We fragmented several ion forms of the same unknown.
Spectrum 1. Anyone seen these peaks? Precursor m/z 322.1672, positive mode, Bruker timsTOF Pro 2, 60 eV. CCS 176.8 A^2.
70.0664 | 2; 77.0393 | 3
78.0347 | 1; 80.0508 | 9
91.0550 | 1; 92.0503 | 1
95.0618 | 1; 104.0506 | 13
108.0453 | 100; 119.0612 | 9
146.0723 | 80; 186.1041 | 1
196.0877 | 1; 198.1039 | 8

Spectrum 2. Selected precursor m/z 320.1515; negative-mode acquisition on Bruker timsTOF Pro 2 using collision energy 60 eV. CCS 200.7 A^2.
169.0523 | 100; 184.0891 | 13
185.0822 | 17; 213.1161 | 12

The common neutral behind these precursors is 321.1599 from 322.1672 as [M+H]+, 321.1588 from 320.1515 as [M-H]-.
{"formula": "C18H19N5O", "fragments": "from the [M-H]- precursor, 213.1161 C12H13N4-, 185.0822 C10H9N4-, 184.0891 C11H10N3-, 169.0523 C9H5N4-", "smiles": "Cc1[nH]ccc1C(=O)N1CCCC1c1nc(-c2ccccc2)n[nH]1"}
